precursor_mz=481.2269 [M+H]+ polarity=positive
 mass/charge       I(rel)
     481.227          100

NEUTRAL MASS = 480.2195
CANDIDATE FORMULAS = C26H32N4O3S (+0.2 ppm), C20H40ClF2O6P (-4.8 ppm), C26H29FN4O4 (+4.9 ppm); 117 CHNOPSFCl formulas within 5 ppm
FORMULA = C26H32N4O3S
RDBE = 13
INSTRUMENT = Orbitrap ID-X
COLLISION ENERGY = 20% (normalized)
